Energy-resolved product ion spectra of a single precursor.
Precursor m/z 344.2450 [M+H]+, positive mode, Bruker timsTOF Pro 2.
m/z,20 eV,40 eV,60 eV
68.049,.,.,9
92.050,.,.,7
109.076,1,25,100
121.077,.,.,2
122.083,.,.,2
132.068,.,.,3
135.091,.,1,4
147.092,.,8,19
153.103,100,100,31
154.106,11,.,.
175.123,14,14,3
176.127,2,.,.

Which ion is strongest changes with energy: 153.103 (C8H13N2O+) at the low end, 109.076 (C6H9N2+) at the high end.
FRAGMENTS: 175.123 C11H15N2+; 153.103 C8H13N2O+; 147.092 C9H11N2+; 109.076 C6H9N2+
FORMULA: C19H29N5O
NAME: 2-{3,5-dimethyl-4-[({[2-(piperidin-1-yl)pyridin-3-yl]methyl}amino)methyl]-1H-pyrazol-1-yl}ethan-1-ol
SMILES: C(CO)n1nc(C)c(CNCc2cccnc2N2CCCCC2)c1C
